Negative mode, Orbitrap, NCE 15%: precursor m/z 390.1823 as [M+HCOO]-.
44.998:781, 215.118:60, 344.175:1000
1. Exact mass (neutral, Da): 345.1841
2. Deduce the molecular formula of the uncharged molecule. C22H23N3O
3. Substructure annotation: amide; benzene ring; indole
4. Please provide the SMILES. CCCC(=O)N(Cc1cccc2[nH]ccc12)Cc1cccc2[nH]ccc12
